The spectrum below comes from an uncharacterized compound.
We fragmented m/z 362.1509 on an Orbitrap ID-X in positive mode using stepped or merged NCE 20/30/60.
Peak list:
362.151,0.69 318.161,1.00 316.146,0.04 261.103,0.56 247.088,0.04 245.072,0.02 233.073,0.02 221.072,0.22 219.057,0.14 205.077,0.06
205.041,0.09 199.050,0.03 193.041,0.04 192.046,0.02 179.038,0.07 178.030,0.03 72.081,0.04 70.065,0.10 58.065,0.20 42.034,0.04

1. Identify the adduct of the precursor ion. [M+H]+
2. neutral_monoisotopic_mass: 361.1438
3. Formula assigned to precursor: C18H21FN3O4+
4. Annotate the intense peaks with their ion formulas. 318.161 C17H21FN3O2+; 261.103 C14H14FN2O2+; 221.072 C11H10FN2O2+; 219.057 C11H8FN2O2+; 58.065 C3H8N+
5. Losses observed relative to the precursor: CO2 (carbon dioxide) to 318.161
6. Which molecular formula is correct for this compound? C18H20FN3O4
7. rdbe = 10
8. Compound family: Quinoline carboxylic acids
9. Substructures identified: carboxylic acid, tertiary amine, aniline nitrogen, benzene ring, pyridine, piperazine, aryl fluoride
10. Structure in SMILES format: CC1COc2c(N3CCN(C)CC3)c(F)cc3c(=O)c(C(=O)O)cn1c23
11. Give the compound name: Levofloxacin
12. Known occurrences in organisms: Streptomyces hygroscopicus
